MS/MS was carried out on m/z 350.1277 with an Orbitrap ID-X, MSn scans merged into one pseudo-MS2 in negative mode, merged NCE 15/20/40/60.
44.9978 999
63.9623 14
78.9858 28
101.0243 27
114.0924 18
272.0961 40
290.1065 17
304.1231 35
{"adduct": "[M+HCOO]-", "formula": "C13H23NO5S", "precursor_ion": "C14H24NO7S-", "fragments": "304.1231 C13H22NO5S-; 272.0961 C12H18NO4S-; 44.9978 CHO2-", "smiles": "COC(=O)C1(CNC(=O)CC(C)(C)C)CC1S(C)(=O)=O", "name": "rac-methyl (1R,2R)-1-[(3,3-dimethylbutanamido)methyl]-2-methanesulfonylcyclopropane-1-carboxylate"}
